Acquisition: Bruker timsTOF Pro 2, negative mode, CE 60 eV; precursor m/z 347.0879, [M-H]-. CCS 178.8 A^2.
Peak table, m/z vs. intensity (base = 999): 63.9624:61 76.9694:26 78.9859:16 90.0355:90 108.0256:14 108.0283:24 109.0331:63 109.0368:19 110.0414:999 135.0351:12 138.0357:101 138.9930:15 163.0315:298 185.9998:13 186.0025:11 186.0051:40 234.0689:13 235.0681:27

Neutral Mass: 348.0944
Precursor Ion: C17H16FN2O3S-
Fragments: 163.0315 C8H4FN2O-; 138.0357 C7H5FNO-; 110.0414 C6H5FN-; 63.9624 O2S-
Formula: C17H17FN2O3S
Rdbe: 10
Groups: amide; aniline nitrogen; sulfonamide; benzene ring; aryl fluoride
Smiles: CS(=O)(=O)Nc1ccc(F)cc1C(=O)N1CCc2ccccc2C1
